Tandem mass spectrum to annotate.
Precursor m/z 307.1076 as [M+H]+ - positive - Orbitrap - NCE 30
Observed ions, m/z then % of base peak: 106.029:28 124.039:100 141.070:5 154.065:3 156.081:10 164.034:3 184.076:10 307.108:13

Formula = C18H14N2O3
Smiles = O=C(COC(=O)c1cccnc1)Nc1ccc2ccccc2c1
